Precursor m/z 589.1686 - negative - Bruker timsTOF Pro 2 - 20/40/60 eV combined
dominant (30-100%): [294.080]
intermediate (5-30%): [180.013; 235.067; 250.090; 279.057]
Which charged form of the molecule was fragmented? [2M-H]-. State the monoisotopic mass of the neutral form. 295.0878. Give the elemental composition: C14H17NO4S. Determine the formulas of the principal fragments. 294.080 C14H16NO4S-; 250.090 C13H16NO2S-; 180.013 C8H6NO2S-. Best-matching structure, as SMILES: CS(=O)c1ccc(C(=O)N2CCC(C)(C(=O)O)C2)cc1. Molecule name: 1-(4-methanesulfinylbenzoyl)-3-methylpyrrolidine-3-carboxylic acid.
